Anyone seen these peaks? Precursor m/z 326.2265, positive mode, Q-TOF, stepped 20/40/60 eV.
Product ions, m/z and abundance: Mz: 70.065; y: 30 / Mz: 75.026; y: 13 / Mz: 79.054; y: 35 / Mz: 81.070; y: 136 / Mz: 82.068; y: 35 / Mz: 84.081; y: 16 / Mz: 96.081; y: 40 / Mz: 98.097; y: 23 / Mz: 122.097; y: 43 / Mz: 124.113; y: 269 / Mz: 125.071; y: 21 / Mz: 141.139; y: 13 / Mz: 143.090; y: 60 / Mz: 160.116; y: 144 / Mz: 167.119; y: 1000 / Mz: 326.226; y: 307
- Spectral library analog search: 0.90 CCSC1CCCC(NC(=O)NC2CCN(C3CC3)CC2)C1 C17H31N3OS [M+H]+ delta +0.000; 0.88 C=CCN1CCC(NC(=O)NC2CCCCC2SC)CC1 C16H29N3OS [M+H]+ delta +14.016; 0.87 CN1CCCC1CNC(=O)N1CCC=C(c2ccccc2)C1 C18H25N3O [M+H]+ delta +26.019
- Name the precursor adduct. [M+H]+
- Neutral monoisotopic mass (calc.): 325.2188
- Formula: C17H31N3OS
- Composition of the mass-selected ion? C17H32N3OS+
- Top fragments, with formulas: 167.119 C9H15N2O+; 160.116 C8H18NS+; 143.090 C8H15S+; 124.113 C8H14N+; 122.097 C8H12N+; 96.081 C6H10N+; 81.070 C6H9+; 79.054 C6H7+
- Best-matching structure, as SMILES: CCSC1CCCCC1NC(=O)NC1CCN(C2CC2)CC1
